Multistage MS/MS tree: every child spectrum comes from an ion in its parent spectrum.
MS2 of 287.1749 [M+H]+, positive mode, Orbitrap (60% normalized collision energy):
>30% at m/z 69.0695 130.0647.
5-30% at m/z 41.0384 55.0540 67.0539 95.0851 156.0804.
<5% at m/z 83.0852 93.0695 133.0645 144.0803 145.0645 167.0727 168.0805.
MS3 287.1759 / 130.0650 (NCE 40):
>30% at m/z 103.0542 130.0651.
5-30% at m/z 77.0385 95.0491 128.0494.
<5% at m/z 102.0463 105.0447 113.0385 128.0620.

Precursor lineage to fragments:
C17H23N2O2+, minus C8H15NO2 gives C9H8N+
formula: C17H22N2O2
smiles: CC1(C)CC(NC(=O)Cn2ccc3ccccc32)CCO1
name: N-(2,2-dimethyltetrahydro-2H-pyran-4-yl)-2-(1H-indol-1-yl)acetamide
